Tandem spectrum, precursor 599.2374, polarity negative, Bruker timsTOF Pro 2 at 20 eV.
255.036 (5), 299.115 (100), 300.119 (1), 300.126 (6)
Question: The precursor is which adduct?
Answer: [2M-H]-
Question: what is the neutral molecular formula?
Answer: C15H16N4O3
Question: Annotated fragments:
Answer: 299.115 C15H15N4O3-
